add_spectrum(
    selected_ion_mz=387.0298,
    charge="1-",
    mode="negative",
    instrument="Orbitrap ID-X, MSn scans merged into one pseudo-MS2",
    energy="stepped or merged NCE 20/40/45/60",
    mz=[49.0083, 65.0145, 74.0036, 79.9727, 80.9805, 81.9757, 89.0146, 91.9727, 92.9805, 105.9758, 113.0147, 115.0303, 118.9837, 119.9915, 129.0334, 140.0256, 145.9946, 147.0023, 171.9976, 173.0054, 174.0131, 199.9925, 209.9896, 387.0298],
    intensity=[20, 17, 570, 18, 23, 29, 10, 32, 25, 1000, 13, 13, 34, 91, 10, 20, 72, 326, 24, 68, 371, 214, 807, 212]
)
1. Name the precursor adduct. [M-H]-
2. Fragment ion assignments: 209.9896 C8H5ClN3S-, 199.9925 C9H2N3OS-, 174.0131 C8H4N3S-
3. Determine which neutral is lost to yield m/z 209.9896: C7H6F3NO
4. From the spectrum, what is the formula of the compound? C15H12ClF3N4OS
5. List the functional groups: urea, piperidine, pyrrolidine, thiophene, pyrimidine, trifluoromethyl, aryl chloride
6. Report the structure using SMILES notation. O=C(Nc1cnc(-c2ccc(Cl)s2)nc1)N1CC2CC2(C(F)(F)F)C1
